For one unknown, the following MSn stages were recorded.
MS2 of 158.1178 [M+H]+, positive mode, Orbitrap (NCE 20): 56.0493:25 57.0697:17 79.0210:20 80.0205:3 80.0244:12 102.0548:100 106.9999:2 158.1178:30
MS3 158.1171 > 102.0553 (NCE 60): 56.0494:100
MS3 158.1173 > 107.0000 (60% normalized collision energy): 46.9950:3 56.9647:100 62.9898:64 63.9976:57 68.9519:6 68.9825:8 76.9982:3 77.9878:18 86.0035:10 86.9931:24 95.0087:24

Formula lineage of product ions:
C8H16NO2+ -(C4H8)-> C4H8NO2+
Q: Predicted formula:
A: C8H15NO2
Q: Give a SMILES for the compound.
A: N1(C(C)(C)C)CCC1C(=O)O
